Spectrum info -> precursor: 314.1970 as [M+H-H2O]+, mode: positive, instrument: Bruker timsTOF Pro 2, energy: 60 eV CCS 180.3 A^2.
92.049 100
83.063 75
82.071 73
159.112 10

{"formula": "C17H25N5O2", "precursor_ion": "C17H24N5O+", "smiles": "c1(-c2cnn(C)c2C)cc(CN2CCCC(CC(N)=O)CC2)on1"}
